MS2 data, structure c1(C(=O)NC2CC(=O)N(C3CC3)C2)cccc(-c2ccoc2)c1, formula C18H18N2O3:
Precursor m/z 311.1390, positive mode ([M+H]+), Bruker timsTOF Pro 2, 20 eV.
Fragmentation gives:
ProductMz: 96.081, 124.076, 171.045, 188.071, 212.071, 311.140
relative abundance: 12, 100, 11, 4, 3, 8
label: C6H10N+, C7H10NO+, C11H7O2+, C11H10NO2+, C13H10NO2+, C18H19N2O3+
Collision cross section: 178.6
